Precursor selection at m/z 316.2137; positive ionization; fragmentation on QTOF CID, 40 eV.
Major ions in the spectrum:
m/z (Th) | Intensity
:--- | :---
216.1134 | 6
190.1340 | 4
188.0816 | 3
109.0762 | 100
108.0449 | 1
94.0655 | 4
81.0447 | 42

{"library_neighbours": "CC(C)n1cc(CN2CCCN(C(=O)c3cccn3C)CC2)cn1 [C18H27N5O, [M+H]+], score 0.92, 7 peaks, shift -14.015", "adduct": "[M+H]+", "formula": "C17H25N5O", "smiles": "CCn1cc(CN2CCCN(C(=O)c3cccn3C)CC2)cn1"}
